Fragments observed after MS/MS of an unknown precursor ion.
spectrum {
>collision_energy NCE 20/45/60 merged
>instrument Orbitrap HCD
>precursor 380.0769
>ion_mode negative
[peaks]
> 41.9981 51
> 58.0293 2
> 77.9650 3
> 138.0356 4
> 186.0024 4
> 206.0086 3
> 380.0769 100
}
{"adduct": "[M-H]-", "formula": "C18H17F2NO4S", "smiles": "O=C(CC1OCCc2ccccc21)NS(=O)(=O)Cc1cccc(F)c1F"}
